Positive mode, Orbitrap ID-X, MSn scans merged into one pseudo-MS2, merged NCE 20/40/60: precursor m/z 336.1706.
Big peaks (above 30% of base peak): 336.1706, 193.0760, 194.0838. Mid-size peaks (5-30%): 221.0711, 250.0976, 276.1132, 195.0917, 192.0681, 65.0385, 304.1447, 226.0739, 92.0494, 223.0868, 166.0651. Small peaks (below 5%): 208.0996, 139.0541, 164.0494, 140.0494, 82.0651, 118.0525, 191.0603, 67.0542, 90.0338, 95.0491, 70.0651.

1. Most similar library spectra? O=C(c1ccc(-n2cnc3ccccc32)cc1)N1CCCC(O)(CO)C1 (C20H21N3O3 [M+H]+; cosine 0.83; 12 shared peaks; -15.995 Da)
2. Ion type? [M+H]+
3. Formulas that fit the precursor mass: C20H21N3O2 (-0.2 ppm), C12H23ClFN7O (-1.0 ppm), C17H25ClF3N (+1.7 ppm); 18 CHNOPSFCl formulas within 5 ppm
4. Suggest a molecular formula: C20H21N3O2
5. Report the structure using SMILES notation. COC1CCCN(C(=O)c2ccc(-n3cnc4ccccc43)cc2)C1
